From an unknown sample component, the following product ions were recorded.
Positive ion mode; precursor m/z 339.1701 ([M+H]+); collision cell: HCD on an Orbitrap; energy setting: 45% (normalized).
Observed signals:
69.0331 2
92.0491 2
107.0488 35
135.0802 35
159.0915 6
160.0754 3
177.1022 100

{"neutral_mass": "338.1630", "precursor_ion": "C20H23N2O3+", "fragments": "177.1022 C10H13N2O+, 160.0754 C10H10NO+, 159.0915 C10H11N2+, 135.0802 C9H11O+, 107.0488 C7H7O+", "diagnostic_ions": "107.0488 = hydroxybenzyl", "formula": "C20H22N2O3", "rdbe": "11", "groups": "amide, lactam, benzene ring", "smiles": "CCOc1ccc(CC(=O)Nc2cccc(N3CCCC3=O)c2)cc1"}
